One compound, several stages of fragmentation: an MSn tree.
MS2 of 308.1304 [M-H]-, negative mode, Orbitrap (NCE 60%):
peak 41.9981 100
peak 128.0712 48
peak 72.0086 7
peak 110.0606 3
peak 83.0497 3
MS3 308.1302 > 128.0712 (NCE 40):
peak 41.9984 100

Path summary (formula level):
C16H19FNO4- -(C10H9FO2)-> C6H10NO2-
Identify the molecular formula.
C16H20FNO4
Canonical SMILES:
O=C(O)C(CNC(=O)C1CCCCO1)Cc1cccc(F)c1
Assigned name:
2-[(3-fluorophenyl)methyl]-3-[(oxan-2-yl)formamido]propanoic acid
